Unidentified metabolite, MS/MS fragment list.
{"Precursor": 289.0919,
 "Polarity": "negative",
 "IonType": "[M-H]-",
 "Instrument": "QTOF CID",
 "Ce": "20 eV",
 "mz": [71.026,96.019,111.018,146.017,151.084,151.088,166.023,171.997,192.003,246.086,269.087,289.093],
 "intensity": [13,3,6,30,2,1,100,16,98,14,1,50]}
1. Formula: C11H13F3N4O2
2. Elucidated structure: CC1(NC(=O)NCc2nc(C(F)(F)F)no2)CC=CC1
